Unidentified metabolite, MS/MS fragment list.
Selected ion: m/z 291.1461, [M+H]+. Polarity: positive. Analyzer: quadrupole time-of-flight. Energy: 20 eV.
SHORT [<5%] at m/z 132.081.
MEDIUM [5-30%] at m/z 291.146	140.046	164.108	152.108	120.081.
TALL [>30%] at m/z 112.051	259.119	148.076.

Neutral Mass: 290.1379
Precursor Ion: C14H19N4O3+
Fragments: 259.119 C13H15N4O2+, 164.108 C10H14NO+, 152.108 C9H14NO+, 148.076 C9H10NO+, 140.046 C5H6N3O2+, 120.081 C8H10N+, 112.051 C4H6N3O+
Neutral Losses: CH4O (methanol) to 259.119
Formula: C14H18N4O3
Rdbe: 8
Groups: amide; methoxy; benzene ring
Name: N-(2-methoxyethyl)-2-(4-methyl-5-oxo-4,5-dihydro-1H-1,2,4-triazol-1-yl)-N-phenylacetamide
Smiles: COCCN(C(=O)Cn1ncn(C)c1=O)c1ccccc1
